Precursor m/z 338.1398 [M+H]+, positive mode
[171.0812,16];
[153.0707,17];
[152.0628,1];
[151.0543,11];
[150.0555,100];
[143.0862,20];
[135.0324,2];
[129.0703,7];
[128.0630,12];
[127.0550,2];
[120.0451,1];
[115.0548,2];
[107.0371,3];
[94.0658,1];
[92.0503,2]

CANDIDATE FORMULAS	C14H25Cl2N3O2 (+0.4 ppm), C11H21FN5O4P (+3.0 ppm), C20H19NO4 (+3.3 ppm); 54 CHNOPSFCl formulas within 10 ppm
FORMULA	C20H19NO4
SMILES	COc1cc(NC(=O)C2CC23CCc2ccccc23)ccc1C(=O)O
NAME	4-({2',3'-dihydrospiro[cyclopropane-1,1'-inden]-3-yl}amido)-2-methoxybenzoic acid
INSTRUMENT	Bruker timsTOF Pro 2
COLLISION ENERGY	40 eV
CCS	189.5
